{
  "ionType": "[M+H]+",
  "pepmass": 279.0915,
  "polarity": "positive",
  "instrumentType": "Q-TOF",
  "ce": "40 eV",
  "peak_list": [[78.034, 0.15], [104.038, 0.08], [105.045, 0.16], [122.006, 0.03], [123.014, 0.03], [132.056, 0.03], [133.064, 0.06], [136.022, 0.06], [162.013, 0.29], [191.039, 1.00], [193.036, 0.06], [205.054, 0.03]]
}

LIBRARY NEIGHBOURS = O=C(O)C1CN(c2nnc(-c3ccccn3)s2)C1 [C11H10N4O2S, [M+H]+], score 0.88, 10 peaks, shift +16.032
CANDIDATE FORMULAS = C12H20ClO3P (+1.3 ppm), C12H14N4O2S (+1.7 ppm), C13H15N2O3P (+7.9 ppm); 35 CHNOPSFCl formulas within 10 ppm
FORMULA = C12H14N4O2S
FRAGMENTS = 191.039 C8H7N4S+, 162.013 C7H4N3S+, 78.034 C5H4N+
RDBE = 8
SMILES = CCCN(CC(=O)O)c1nnc(-c2ccccn2)s1
